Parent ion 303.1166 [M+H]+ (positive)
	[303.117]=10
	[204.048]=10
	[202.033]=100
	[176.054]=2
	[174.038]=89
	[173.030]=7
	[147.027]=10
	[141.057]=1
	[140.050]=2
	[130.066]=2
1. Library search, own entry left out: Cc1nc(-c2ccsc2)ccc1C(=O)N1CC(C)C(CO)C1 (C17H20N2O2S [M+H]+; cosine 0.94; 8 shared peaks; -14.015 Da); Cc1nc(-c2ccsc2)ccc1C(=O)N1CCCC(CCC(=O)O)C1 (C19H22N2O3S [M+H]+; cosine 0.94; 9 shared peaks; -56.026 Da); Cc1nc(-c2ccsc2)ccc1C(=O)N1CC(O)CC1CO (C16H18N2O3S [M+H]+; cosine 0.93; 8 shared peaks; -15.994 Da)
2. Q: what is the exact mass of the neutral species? 302.1089
3. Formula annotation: C16H18N2O2S
4. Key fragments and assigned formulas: 204.048 C11H10NOS+, 202.033 C11H8NOS+, 174.038 C10H8NS+, 173.030 C10H7NS+
5. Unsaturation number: 9
6. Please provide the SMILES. Cc1nc(-c2ccsc2)ccc1C(=O)N1CCC(C)(O)C1
7. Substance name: 3-methyl-1-[2-methyl-6-(thiophen-3-yl)pyridine-3-carbonyl]pyrrolidin-3-ol
8. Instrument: Bruker timsTOF Pro 2
9. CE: 40 eV
10. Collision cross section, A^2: 174.9
